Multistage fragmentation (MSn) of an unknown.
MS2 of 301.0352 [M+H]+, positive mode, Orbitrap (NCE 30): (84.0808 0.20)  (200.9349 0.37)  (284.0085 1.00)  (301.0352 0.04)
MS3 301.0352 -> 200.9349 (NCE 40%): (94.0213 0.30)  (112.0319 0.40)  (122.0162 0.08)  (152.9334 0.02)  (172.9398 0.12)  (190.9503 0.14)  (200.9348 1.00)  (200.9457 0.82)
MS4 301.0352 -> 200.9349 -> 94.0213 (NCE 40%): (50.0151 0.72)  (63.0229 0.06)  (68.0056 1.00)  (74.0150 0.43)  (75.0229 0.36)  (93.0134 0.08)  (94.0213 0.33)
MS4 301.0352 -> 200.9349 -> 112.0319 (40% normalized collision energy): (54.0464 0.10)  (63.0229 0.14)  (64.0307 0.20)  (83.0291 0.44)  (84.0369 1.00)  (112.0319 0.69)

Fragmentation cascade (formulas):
C12H15BrFN2O+ -(C5H12N2)-> C7H3BrFO+ -(CBrO)-> C6H3F+
Q: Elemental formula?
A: C12H14BrFN2O
Q: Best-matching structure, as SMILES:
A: NCC1CCCN1C(=O)c1ccc(Br)cc1F
